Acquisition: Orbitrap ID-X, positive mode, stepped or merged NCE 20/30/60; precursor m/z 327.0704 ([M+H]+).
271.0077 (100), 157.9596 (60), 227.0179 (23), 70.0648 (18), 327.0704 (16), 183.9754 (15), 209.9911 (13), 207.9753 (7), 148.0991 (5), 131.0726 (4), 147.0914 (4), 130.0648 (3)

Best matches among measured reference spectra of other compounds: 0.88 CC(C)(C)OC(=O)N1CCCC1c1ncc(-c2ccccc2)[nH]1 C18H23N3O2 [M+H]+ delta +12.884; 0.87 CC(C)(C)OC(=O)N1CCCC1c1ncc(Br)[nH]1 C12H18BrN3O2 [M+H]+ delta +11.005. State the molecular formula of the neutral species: C14H19BrN2O2. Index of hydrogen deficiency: 6. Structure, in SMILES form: CC(C)(C)OC(=O)N1CCCC1c1cncc(Br)c1. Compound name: (R)-tert-butyl 2-(5-bromopyridin-3-yl)pyrrolidine-1-carboxylate.
